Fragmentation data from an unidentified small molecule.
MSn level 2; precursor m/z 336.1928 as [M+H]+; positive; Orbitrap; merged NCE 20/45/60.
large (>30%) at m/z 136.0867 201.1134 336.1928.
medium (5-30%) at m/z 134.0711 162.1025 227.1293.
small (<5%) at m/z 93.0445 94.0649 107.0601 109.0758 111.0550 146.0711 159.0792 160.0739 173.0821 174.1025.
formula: C18H21N7
groups: aniline nitrogen; piperazine; pyrazole; pyrimidine
smiles: Cc1ccnc(N2CCN(c3nccn4nc(C5CC5)cc34)CC2)n1
